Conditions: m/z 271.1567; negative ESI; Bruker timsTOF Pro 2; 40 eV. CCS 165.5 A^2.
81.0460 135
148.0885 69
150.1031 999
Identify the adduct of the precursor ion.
[M-H]-
Possible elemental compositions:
C15H20N4O (+1.0 ppm), C15H28S2 (+2.7 ppm), C14H25ClN2O (-5.7 ppm); 10 CHNOPSFCl formulas within 10 ppm
Elemental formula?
C15H20N4O
Ion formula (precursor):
C15H19N4O-
Top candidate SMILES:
CCc1[nH]ccc1C(=O)N1CCCC(c2ccn[nH]2)C1
